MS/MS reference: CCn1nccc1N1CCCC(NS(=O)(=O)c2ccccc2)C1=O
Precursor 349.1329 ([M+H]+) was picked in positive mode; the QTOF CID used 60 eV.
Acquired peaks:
LARGE (>30%)	136.0877, 96.0563, 77.0388, 124.0878, 151.0989
MEDIUM (5-30%)	110.0720, 94.0406, 122.0721, 134.0720, 83.0481, 97.0114, 109.0765
CCS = 178.5
